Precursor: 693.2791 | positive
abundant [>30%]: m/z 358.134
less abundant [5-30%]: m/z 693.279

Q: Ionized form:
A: [2M+Na]+
Q: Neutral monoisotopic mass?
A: 335.1445
Q: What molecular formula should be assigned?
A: C17H19F2N3O2
Q: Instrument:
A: Bruker timsTOF Pro 2
Q: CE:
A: 20 eV
Q: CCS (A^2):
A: 253.3
